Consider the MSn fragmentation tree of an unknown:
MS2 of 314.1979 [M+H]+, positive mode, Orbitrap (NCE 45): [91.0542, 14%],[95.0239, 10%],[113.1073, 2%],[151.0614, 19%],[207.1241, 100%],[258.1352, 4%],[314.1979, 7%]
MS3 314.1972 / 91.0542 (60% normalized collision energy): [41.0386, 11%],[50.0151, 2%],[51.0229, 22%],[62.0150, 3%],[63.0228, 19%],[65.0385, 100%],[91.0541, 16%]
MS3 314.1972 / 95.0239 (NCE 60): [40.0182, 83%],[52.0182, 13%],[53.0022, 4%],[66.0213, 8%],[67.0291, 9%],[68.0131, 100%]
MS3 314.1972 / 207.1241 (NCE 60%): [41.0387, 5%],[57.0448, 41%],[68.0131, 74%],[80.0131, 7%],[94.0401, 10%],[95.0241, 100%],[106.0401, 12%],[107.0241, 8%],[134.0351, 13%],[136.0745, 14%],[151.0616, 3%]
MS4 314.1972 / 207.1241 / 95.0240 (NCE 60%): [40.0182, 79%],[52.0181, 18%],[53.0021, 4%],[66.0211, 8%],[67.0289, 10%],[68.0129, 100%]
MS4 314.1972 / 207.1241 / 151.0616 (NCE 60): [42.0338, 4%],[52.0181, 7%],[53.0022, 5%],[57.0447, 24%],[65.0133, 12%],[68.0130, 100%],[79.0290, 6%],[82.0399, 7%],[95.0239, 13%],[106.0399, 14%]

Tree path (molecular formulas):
C17H24N5O+, minus C10H17N5O gives C7H7+
C17H24N5O+, minus C7H9N gives C10H15N4O+, minus C4H8 gives C6H7N4O+
Q: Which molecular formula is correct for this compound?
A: C17H23N5O
Q: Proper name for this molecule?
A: 4-AMINO-N-BENZYL-2-[BUTYL(METHYL)AMINO]PYRIMIDINE-5-CARBOXAMIDE
Q: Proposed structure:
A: CCCCN(C)c1ncc(C(=O)NCc2ccccc2)c(N)n1
